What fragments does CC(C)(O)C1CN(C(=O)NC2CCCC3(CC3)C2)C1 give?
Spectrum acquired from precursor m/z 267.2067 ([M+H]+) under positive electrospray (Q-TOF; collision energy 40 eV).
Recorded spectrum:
# mass/charge;intensity;ion
67.0545;66;C5H7+
69.0702;21;C5H9+
73.0395;44;C2H5N2O+
81.0700;21;C6H9+
109.1015;100;C8H13+
141.1026;10;C7H13N2O+
159.1127;8;C7H15N2O2+
Collision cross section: 164.7
